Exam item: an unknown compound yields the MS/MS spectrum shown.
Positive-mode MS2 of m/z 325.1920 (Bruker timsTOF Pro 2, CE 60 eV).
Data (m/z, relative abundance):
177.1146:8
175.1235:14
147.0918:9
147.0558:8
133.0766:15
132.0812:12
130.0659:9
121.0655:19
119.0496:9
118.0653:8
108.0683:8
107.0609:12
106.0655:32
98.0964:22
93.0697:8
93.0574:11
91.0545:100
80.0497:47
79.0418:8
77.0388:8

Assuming [M+H]+, subtracting the adduct gives 325.1920 - 1.0073 = 324.1847 Da for the neutral.
formula_candidates=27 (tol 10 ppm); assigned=C20H24N2O2; error=+2.9 ppm; rdbe=10
Candidate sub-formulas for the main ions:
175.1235 C11H15N2+, loss of C9H10O2
133.0766 C8H9N2+, loss of C12H16O2
132.0812 C9H10N+, loss of C11H15NO2
121.0655 C8H9O+, loss of C12H16N2O
107.0609 C6H7N2+, loss of C14H18O2
106.0655 C7H8N+, loss of C13H17NO2
98.0964 C6H12N+, loss of C14H13NO2
91.0545 C7H7+, loss of C13H18N2O2; benzyl/tropylium
80.0497 C5H6N+, loss of C15H19NO2
Structural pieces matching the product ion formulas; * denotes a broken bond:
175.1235 *N1CCCCCC1c1ccncc1
132.0812 *CCCC(*)c1ccncc1
121.0655 *Cc1ccccc1OC
106.0655 *CC(*)c1ccncc1
Annotation: COc1ccccc1CC(=O)N1CCCCCC1c1ccncc1, C20H24N2O2
